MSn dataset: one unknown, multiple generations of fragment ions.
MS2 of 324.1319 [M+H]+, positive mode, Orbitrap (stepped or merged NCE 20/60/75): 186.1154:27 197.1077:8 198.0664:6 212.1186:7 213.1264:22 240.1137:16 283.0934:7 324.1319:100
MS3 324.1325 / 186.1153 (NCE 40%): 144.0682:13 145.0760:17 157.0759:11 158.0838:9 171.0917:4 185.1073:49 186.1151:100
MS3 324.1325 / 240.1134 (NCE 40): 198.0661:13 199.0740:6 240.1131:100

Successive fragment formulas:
C16H17F3N3O+, minus C4H3F3NO gives C12H14N2+
C16H17F3N3O+, minus C2H3F3 gives C14H14N3O+
FORMULA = C16H16F3N3O
SMILES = O=C(CC(F)(F)F)Nc1cccc(-c2cn3c(n2)CCCC3)c1
